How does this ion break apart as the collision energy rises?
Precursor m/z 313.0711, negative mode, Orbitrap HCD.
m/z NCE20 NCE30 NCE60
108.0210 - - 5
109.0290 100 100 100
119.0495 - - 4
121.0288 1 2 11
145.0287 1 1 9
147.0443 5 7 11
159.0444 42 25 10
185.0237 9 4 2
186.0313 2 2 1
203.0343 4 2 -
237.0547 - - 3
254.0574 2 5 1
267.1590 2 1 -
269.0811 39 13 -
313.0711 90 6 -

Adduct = [M-H]-
Formula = C17H14O6
Smiles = C(=Cc1ccc(O)c(O)c1C=Cc1ccc(O)c(O)c1)C(=O)O
Name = salvianolic acid F
